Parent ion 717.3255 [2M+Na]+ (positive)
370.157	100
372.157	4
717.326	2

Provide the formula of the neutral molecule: C18H25N3O2S
In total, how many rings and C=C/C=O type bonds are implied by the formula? 8
Instrument: Bruker timsTOF Pro 2
Energy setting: 20 eV
CCS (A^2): 248.1
